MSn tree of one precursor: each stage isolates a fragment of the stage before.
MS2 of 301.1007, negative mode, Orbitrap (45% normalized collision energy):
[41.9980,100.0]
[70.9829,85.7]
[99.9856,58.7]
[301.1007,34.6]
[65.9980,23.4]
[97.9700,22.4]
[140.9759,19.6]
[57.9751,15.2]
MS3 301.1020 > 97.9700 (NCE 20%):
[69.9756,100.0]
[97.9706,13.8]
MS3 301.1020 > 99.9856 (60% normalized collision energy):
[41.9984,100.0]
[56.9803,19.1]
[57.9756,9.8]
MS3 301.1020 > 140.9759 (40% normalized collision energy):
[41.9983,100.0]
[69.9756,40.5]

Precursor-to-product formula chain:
C16H17N2O2S- -(C13H17NO)-> C3NOS-
C16H17N2O2S- -(C13H15NO)-> C3H2NOS-
C16H17N2O2S- -(C12H16)-> C4HN2O2S-
- The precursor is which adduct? [M-H]-
- Provide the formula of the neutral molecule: C16H18N2O2S
- What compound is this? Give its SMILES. Cc1cccc(C2CCCN2C(=O)c2csc(=O)[nH]2)c1C
